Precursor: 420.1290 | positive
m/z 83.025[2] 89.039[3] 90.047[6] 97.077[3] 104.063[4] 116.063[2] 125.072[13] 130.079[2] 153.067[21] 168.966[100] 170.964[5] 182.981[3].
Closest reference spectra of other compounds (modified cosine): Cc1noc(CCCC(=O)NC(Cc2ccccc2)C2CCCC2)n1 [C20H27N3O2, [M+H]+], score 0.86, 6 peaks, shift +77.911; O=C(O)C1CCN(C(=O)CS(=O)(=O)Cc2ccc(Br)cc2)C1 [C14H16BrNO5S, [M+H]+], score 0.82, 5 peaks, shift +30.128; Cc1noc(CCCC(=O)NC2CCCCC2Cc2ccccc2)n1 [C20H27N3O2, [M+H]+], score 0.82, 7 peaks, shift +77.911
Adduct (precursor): [M+H]+
Proposed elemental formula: C20H26BrN3O2
Assign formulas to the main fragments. 182.981 C8H8Br+; 168.966 C7H6Br+; 153.067 C7H9N2O2+; 125.072 C6H9N2O+; 90.047 C7H6+; 89.039 C7H5+
Any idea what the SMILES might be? Cc1noc(CCCC(=O)NC2(Cc3ccc(Br)cc3)CCCCC2)n1
Which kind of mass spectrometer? Bruker timsTOF Pro 2
CE: 60 eV
CCS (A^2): 189.6
